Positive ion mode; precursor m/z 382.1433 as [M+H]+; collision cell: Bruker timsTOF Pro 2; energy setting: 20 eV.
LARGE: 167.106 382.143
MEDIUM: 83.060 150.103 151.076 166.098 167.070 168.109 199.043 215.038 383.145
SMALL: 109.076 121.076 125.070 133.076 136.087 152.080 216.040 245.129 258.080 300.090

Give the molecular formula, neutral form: C17H23N3O5S
Elucidated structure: O=S(=O)(c1cc(OC)c(OC)cc1C)N1CCOC(c2cnn(C)c2)C1
Compound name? 4-(4,5-dimethoxy-2-methylbenzenesulfonyl)-2-(1-methyl-1H-pyrazol-4-yl)morpholine
